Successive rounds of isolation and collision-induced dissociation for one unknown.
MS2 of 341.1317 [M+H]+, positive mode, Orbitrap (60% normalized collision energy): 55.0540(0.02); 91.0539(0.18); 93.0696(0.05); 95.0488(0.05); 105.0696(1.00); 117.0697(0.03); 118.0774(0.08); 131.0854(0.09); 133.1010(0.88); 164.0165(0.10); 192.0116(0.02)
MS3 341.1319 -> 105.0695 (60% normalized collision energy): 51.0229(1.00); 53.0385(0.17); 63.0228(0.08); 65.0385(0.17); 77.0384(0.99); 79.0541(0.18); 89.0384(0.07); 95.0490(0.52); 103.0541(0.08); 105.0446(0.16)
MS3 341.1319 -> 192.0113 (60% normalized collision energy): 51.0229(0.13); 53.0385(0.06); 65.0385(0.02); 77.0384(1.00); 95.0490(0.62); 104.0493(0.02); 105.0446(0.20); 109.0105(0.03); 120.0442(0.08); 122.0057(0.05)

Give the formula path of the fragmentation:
C19H21N2O2S+ -(C11H12N2O2S)-> C8H9+
C19H21N2O2S+ -(C10H15N)-> C9H6NO2S+
formula: C19H20N2O2S
smiles: CC(C)c1ccc(CNC(=O)CSc2nc3ccccc3o2)cc1
